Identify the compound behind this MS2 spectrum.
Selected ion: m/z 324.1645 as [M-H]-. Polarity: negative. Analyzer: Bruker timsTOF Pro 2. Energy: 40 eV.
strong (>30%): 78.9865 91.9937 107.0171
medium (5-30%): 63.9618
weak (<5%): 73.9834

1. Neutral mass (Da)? 325.1712
2. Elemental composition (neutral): C17H27NO3S
3. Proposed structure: CC(C)c1ccc(C(NC(=O)C(C)S(C)(=O)=O)C(C)C)cc1
